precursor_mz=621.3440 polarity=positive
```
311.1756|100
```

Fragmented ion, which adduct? [2M+H]+
Determine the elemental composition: C19H22N2O2
Ion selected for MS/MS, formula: C38H45N4O4+
How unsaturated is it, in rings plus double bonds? 10
Instrument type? Bruker timsTOF Pro 2
Which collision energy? 20 eV
Collision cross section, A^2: 262.0
